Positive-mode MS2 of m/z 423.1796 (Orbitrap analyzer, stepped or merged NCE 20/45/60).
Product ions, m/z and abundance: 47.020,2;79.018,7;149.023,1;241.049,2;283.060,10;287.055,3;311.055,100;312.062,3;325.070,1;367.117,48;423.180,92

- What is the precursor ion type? [M+H]+
- Which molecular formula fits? C25H26O6
- Can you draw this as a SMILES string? C(C=C(C)C)c1c(O)cc(O)c2c(=O)cc(-c3cc(O)c(O)c(CC=C(C)C)c3)oc12
- Compound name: Epimedokoreanin B
